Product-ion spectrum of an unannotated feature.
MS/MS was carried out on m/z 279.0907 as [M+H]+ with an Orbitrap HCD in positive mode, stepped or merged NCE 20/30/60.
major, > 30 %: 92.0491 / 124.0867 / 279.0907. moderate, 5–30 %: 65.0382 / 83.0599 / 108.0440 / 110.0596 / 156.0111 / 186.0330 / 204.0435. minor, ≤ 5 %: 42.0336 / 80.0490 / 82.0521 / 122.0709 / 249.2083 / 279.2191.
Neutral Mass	278.0837
Precursor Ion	C12H15N4O2S+
Fragments	186.0330 C6H8N3O2S+, 156.0111 C6H6NO2S+, 124.0867 C6H10N3+, 92.0491 C6H6N+
Formula	C12H14N4O2S
Rdbe	8
Class	Benzenesulfonamides
Groups	aniline nitrogen; sulfonamide; benzene ring; pyrimidine
Smiles	Cc1cc(NS(=O)(=O)c2ccc(N)cc2)nc(C)n1
Name	Sulfisomidine
